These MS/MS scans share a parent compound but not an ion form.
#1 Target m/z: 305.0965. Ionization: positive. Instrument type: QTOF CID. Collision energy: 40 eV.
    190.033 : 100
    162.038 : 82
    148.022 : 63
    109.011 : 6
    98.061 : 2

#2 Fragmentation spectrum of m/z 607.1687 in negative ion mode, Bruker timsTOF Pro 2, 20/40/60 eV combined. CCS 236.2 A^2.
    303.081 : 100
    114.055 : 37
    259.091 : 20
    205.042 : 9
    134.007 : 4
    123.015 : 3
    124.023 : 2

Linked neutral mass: 304.0892 from 305.0965 as [M+H]+, 304.0880 from 607.1687 as [2M-H]-
Question: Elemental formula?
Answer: C15H16N2O3S
Question: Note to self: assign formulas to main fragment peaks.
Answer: from the [2M-H]- precursor, 303.081 C15H15N2O3S-, 134.007 C7H4NS-, 114.055 C5H8NO2-
Question: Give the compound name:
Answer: 1-[3-(1,3-benzothiazol-2-yl)propanoyl]pyrrolidine-3-carboxylic acid
Question: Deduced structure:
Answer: O=C(O)C1CCN(C(=O)CCc2nc3ccccc3s2)C1
